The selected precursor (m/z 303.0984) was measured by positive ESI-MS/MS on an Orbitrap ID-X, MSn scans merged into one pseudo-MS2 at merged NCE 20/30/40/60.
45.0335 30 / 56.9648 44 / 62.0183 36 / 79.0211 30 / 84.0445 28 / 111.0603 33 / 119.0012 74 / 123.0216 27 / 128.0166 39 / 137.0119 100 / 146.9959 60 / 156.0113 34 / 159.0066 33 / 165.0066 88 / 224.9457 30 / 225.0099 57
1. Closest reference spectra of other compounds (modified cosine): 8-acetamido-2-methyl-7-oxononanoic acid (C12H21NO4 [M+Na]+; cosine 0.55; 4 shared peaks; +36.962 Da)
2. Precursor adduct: [M+H-H2O]+
3. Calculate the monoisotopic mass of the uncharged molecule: 320.1006
4. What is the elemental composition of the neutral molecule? C13H18F2N2O3S
5. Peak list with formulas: 156.0113 C6H6NO2S+, 128.0166 C5H6NOS+, 111.0603 C7H8F+, 84.0445 C4H6NO+, 45.0335 C2H5O+
6. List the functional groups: amide; alcohol; methoxy; thiazole
7. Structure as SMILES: c1(C(=O)NCC2(O)CCC(F)(F)CC2)cnc(COC)s1
